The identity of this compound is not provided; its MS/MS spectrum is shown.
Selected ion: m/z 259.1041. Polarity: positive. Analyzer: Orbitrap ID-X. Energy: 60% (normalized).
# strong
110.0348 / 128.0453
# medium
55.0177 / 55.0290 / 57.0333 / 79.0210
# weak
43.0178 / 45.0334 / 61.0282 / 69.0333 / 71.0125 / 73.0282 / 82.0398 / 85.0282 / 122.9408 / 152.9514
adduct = [M+H]+
neutral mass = 258.0964
precursor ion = C9H15N4O5+
formula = C9H14N4O5
smiles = NC(=O)c1ncn(C2OC(CO)C(O)C2O)c1N
name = Acadesine
reported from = Neurospora crassa
